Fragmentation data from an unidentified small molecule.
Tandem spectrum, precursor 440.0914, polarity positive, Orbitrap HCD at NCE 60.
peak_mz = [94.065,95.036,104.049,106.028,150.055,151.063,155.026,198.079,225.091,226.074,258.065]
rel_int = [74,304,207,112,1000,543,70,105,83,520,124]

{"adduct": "[M+H]+", "neutral_mass": "439.0838", "precursor_ion": "C21H18N3O6S+", "fragments": "151.063 C8H9NO2+; 150.055 C8H8NO2+; 106.028 C6H4NO+; 104.049 C7H6N+; 95.036 C5H5NO+", "formula": "C21H17N3O6S", "rdbe": "15", "groups": "lactam, aniline nitrogen, sulfonamide, benzene ring, pyridine", "smiles": "CN1C(=O)c2cc(S(=O)(=O)Nc3ccc4c(c3)OCCO4)ccc2Oc2cccnc21"}
